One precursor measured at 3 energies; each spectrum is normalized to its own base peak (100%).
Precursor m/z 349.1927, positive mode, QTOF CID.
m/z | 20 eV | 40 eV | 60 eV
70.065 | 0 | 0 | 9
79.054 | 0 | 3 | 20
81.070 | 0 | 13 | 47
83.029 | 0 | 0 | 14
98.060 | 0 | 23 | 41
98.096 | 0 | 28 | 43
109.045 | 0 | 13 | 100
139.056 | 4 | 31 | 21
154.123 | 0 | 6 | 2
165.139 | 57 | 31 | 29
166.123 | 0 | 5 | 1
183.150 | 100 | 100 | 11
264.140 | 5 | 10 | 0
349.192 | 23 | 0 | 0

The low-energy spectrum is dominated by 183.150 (C10H19N2O+), the high-energy spectrum by 109.045 (C7H6F+).
Q: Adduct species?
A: [M+H]+
Q: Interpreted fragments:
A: 264.140 C15H19FNO2+, 183.150 C10H19N2O+, 139.056 C8H8FO+, 109.045 C7H6F+, 98.096 C6H12N+, 98.060 C5H8NO+, 83.029 C5H4F+, 81.070 C6H9+
Q: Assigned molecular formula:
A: C19H25FN2O3
Q: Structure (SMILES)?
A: COc1ccc(F)cc1CC(=O)N1CCCCC1CN1CCCC1=O
